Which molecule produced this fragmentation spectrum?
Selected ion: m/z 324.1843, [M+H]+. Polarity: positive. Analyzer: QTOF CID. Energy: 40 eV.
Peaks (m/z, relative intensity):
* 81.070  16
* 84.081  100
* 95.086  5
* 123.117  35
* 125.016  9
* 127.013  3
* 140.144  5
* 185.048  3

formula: C17H26ClN3O
smiles: C(NC(=O)NC1CC(C)(C)NC(C)(C)C1)c1ccccc1Cl
